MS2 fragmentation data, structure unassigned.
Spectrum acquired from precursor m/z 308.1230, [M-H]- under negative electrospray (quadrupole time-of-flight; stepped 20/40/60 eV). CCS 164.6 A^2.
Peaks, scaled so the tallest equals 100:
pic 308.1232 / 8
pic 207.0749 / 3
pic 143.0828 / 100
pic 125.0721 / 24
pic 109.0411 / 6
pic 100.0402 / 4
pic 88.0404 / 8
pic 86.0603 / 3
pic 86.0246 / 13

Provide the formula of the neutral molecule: C12H18F3N3O3
Translate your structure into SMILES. CNC(=O)C1CN(C(=O)NCC2(C(F)(F)F)CC2)CCO1
